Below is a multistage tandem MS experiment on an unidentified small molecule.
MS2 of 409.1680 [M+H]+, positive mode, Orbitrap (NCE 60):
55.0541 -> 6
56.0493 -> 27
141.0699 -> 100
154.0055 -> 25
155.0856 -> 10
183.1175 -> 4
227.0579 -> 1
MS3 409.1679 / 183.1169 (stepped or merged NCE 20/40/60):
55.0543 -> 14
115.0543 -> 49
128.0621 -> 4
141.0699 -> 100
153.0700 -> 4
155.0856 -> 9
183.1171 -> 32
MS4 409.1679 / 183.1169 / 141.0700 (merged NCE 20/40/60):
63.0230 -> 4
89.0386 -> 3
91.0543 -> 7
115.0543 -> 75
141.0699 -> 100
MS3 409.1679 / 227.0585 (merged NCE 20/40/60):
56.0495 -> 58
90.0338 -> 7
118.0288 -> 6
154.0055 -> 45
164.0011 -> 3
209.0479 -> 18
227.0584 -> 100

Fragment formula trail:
C24H26ClN2O2+, minus C10H11ClN2O2 gives C14H15+, minus C3H6 gives C11H9+
C24H26ClN2O2+, minus C14H14 gives C10H12ClN2O2+
formula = C24H25ClN2O2
smiles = CC(C)(Cc1ccc2ccccc2c1)NCC(O)COc1cccc(Cl)c1C#N
